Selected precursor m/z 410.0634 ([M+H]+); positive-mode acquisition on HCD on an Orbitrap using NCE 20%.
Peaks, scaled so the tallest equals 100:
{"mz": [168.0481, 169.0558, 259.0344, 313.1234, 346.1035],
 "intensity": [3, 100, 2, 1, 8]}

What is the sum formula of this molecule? C17H16FN3O4S2. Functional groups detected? alcohol, aniline nitrogen, sulfonamide, benzene ring, pyridine, pyrrolidine, thiophene. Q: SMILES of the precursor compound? O=c1[nH]ccc2cc(F)c(NS(=O)(=O)c3ccc(N4CCC(O)C4)s3)cc12.
